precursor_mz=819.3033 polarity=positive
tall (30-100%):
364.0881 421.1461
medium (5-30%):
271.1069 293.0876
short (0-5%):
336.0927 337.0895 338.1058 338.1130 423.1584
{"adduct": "[2M+Na]+", "neutral_mass": "398.1566", "formula": "C18H21F3N4O3", "groups": "amide; imide; tertiary amine; urea; benzene ring; piperazine; trifluoromethyl", "smiles": "O=C(CN1CCN(C(=O)c2ccccc2C(F)(F)F)CC1)NC(=O)NC1CC1", "instrument": "Bruker timsTOF Pro 2", "collision_energy": "20/40/60 eV combined", "ccs": "266.2"}
